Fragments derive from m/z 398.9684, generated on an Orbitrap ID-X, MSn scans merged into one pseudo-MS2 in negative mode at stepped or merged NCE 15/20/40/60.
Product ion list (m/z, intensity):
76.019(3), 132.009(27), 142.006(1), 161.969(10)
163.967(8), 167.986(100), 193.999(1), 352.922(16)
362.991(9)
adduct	[M+Cl]-
formula	C14H9Cl2F3N2O2
class	N-phenylureas
smiles	O=C(Nc1cc(Cl)ccc1O)Nc1cc(C(F)(F)F)ccc1Cl
